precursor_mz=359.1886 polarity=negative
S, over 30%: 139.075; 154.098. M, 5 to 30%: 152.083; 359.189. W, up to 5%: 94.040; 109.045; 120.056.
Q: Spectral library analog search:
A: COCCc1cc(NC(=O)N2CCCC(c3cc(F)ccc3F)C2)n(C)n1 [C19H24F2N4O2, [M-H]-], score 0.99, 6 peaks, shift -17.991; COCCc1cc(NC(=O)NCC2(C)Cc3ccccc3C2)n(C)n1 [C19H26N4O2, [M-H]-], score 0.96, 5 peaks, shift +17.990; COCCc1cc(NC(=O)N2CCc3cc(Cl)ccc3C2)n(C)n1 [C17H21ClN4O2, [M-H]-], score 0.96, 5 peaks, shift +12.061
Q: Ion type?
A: [M-H]-
Q: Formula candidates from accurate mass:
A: C19H33FOS2 (+0.5 ppm), C19H25FN4O2 (-0.8 ppm), C15H29N4O4P (+9.0 ppm); 49 CHNOPSFCl formulas within 10 ppm
Q: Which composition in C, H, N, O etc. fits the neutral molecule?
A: C19H25FN4O2
Q: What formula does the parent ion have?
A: C19H24FN4O2-
Q: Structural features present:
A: methoxy, urea, benzene ring, pyrrolidine, pyrazole, aryl fluoride
Q: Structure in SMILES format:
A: COCCc1cc(NC(=O)N2CCCC2Cc2cccc(F)c2)n(C)n1
Q: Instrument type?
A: Bruker timsTOF Pro 2
Q: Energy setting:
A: 20/40/60 eV combined
Q: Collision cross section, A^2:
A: 205.2
